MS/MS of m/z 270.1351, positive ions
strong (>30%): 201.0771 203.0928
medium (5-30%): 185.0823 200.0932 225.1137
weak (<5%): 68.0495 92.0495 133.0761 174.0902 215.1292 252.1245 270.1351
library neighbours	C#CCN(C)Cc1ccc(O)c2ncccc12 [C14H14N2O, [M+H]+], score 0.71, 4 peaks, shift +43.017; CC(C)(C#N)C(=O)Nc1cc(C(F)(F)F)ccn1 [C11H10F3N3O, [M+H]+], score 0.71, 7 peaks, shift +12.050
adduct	[M+H]+
candidate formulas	C6H17ClFN9 (-0.5 ppm), C14H15N5O (+0.6 ppm), C14H23NS2 (+2.3 ppm); 6 CHNOPSFCl formulas within 5 ppm
formula	C14H15N5O
smiles	Cc1nc(NC(=O)C(C)(C)C#N)nn1-c1ccccc1
instrument	Orbitrap ID-X
collision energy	45% (normalized)
